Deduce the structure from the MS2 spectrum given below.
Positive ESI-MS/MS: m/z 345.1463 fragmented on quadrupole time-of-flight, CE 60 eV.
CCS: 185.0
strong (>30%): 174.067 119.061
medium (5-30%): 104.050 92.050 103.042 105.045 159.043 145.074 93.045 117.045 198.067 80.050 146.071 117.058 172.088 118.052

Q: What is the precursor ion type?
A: [M+H]+
Q: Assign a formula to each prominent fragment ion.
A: 174.067 C9H8N3O+, 117.045 C7H5N2+, 93.045 C5H5N2+
Q: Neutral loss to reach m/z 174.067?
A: C10H9N3
Q: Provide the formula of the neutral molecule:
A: C19H16N6O
Q: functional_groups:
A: amide, benzene ring, pyrazole, pyrimidine
Q: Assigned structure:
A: Cn1ncc(C(=O)Nc2cnc(-c3ccccc3)nc2)c1-n1cccc1
Q: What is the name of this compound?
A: 1-methyl-N-(2-phenylpyrimidin-5-yl)-5-(1H-pyrrol-1-yl)-1H-pyrazole-4-carboxamide
